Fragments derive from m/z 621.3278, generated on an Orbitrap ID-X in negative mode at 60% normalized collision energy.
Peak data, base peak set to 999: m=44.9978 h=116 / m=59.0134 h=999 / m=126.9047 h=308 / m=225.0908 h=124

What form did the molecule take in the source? [M+HCOO]-. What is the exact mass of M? 576.3298. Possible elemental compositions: C24H43F3N10OS (+0.3 ppm), C32H48O9 (-0.4 ppm), C26H44N10O3S (-3.9 ppm), C21H47F2N8O6P (-4.9 ppm); 139 CHNOPSFCl formulas within 5 ppm. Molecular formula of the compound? C32H48O9. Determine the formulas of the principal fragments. 59.0134 C2H3O2-; 44.9978 CHO2-. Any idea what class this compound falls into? Lipids and lipid-like molecules > Steroids and steroid derivatives > Steroid lactones. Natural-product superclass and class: Terpenoids; Steroids; Cardenolides. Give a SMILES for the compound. COC1CC(OC2CCC3(C)C(CCC4C3CCC3(C)C(C5=CC(=O)OC5)C(OC(C)=O)CC43O)C2)OC(C)C1O. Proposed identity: Oleandrin. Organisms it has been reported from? Nerium oleander, Plumeria obtusa.
